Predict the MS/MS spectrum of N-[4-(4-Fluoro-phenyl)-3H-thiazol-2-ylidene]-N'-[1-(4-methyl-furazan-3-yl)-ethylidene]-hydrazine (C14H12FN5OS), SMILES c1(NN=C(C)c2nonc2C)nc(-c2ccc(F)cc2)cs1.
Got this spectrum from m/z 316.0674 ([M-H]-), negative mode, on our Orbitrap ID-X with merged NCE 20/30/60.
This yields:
41.998 43
70.983 26
151.001 13
191.007 18
192.015 87
259.044 27
275.039 100
316.065 33
